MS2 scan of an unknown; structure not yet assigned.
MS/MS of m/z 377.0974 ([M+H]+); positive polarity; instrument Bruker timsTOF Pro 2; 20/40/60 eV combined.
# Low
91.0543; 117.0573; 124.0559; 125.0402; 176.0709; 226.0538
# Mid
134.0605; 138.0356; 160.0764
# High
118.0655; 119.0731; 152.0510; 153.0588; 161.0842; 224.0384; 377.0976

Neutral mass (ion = [M+H]+): 377.0974 - 1.0073 = 376.0901 Da.
Taking C18H17FN2O4S from the 161 candidates at 10 ppm (+2.2 ppm error, RDBE 11).
Proposed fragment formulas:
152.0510 C8H7FNO+, loss of C10H11NO3S
138.0356 C7H5FNO+, loss of C11H13NO3S
134.0605 C8H8NO+, loss of C10H10FNO3S
119.0731 C8H9N+, loss of C10H9FNO4S
118.0655 C8H8N+, loss of C10H10FNO4S
Here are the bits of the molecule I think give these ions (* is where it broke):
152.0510 *N1CCOc2cccc(F)c21
134.0605 *c1cccc2c1N(*)CCO2
119.0731 *c1ccc2c(c1)CCN2*
118.0655 *c1ccc2c(c1)CCN2*
The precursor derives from 1-{5-[(5-fluoro-3,4-dihydro-2H-1,4-benzoxazin-4-yl)sulfonyl]-2,3-dihydro-1H-indol-1-yl}ethan-1-one (C18H17FN2O4S), SMILES O=C(C)N1CCc2cc(S(=O)(=O)N3CCOc4cccc(F)c43)ccc21.
